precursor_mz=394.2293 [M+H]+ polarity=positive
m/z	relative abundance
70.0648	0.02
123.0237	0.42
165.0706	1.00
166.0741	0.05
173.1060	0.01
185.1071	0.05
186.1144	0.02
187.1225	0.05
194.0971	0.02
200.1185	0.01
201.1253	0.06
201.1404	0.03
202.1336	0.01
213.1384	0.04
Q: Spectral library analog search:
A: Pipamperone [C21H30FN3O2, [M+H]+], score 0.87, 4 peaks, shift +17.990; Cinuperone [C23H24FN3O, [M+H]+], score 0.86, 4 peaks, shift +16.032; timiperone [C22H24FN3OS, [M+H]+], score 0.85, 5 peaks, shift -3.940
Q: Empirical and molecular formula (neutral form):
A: C24H28FN3O
Q: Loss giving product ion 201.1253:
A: C12H14FO
Q: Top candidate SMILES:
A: CN1CCN2c3c(cccc31)C1CN(CCCC(=O)c3ccc(F)cc3)CCC12
Q: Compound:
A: lumateperone
Q: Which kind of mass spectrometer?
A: Orbitrap ID-X
Q: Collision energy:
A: NCE 45
